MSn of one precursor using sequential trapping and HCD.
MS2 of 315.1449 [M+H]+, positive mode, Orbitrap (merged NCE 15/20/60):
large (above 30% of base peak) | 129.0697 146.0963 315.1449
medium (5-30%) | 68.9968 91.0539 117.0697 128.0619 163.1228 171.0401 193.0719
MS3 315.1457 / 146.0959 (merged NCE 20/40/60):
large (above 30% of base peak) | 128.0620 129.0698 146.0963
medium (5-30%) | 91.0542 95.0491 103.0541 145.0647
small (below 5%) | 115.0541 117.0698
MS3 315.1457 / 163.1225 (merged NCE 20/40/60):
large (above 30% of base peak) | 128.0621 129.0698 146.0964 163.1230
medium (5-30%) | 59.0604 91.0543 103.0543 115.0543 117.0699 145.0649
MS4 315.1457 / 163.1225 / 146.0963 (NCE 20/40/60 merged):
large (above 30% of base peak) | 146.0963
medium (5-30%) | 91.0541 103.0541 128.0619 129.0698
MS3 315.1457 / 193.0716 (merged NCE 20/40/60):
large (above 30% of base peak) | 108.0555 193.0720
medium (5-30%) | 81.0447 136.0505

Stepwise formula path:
C16H19N4O3+, minus C6H7N3O3 gives C10H12N+
C16H19N4O3+, minus C6H4N2O3 gives C10H15N2+, minus H3N gives C10H12N+
C16H19N4O3+, minus C8H10O gives C8H9N4O2+
Formula	C16H18N4O3
Smiles	Cn1c(=O)[nH]cc(C(=O)N2CC(N)C(c3ccccc3)C2)c1=O
